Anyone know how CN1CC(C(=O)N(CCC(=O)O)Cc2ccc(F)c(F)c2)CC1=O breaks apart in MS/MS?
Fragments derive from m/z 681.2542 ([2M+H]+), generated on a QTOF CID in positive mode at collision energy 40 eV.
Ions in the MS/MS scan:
abundant (over 30%): 341.131 [C16H19F2N2O4+]. less abundant (5 to 30%): 298.089 [C14H14F2NO4+] 323.120 [C16H17F2N2O3+].
